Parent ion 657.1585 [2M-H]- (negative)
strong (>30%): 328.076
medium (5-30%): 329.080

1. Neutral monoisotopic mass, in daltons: 329.0830
2. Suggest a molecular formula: C15H17ClFNO4
3. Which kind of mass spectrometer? Bruker timsTOF Pro 2
4. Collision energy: 20 eV
5. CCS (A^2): 243.7
